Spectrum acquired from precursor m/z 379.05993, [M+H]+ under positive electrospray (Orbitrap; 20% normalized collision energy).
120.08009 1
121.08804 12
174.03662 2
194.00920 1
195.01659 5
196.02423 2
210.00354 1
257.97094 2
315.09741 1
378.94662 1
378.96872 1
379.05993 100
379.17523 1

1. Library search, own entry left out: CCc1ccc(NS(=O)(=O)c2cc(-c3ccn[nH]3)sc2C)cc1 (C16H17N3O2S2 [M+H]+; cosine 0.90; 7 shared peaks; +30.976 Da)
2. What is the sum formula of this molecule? C17H18N2O2S3
3. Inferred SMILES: Cc1cc(C)cc(NS(=O)(=O)c2cc(-c3nc(C)cs3)sc2C)c1
